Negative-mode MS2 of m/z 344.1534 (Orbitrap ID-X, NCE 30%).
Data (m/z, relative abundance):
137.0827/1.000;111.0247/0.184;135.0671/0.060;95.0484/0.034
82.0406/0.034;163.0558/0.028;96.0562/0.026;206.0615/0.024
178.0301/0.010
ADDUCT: [M-H]-
NEUTRAL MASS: 345.1601
FORMULA: C17H20FN5O2
FRAGMENTS: 137.0827 C6H9N4-; 135.0671 C6H7N4-; 111.0247 C6H4FO-; 95.0484 C4H5N3-; 82.0406 C3H4N3-
RDBE: 10
SMILES: N1(C(=O)NC2CCCOc3cc(F)ccc32)CCn2nc(C)nc2C1
